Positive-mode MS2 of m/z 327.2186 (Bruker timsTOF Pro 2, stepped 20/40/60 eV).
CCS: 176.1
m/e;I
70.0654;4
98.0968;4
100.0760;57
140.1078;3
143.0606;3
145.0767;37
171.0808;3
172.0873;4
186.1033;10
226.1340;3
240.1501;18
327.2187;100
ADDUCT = [M+H]+
NEUTRAL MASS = 326.2107
FORMULA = C19H26N4O
DIAGNOSTIC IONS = 100.0760 = methylene-morpholinium
SMILES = C1(CN2CCOCC2)CCCN(c2ncnc3c(C)cccc23)C1
NAME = 8-methyl-4-[(3R)-3-[(morpholin-4-yl)methyl]piperidin-1-yl]quinazoline
